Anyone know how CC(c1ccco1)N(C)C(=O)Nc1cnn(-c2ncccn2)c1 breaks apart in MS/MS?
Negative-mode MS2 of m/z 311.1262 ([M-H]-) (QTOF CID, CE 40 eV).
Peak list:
strong (>30%): 94.029 124.077 [C7H10NO-]
medium (5-30%): 69.035 [C4H5O-] 106.066 [C7H8N-]
weak (<5%): 93.035 [C6H5O-] 97.065 [C6H9O-]
